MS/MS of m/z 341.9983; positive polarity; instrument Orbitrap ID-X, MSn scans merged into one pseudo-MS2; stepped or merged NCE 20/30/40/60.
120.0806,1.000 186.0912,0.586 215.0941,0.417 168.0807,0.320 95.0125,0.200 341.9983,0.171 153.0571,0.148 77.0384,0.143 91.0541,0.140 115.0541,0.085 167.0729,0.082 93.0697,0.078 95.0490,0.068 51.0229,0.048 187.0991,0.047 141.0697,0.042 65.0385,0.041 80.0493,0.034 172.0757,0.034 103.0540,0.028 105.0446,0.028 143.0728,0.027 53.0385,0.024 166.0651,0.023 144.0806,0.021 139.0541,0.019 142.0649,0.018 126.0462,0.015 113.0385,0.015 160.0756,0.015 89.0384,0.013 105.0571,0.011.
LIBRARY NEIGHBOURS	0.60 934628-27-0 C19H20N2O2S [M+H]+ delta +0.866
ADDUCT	[M+H]+
FORMULA	C13H12INO2
FRAGMENTS	215.0941 C13H13NO2+, 186.0912 C12H12NO+, 168.0807 C12H10N+, 167.0729 C12H9N+, 153.0571 C11H7N+, 120.0806 C8H10N+, 95.0125 C5H3O2+, 77.0384 C6H5+
NAME	N-(4-iodo-2,5-dimethylphenyl)-2-furamide
SMILES	Cc1cc(NC(=O)c2ccco2)c(C)cc1I
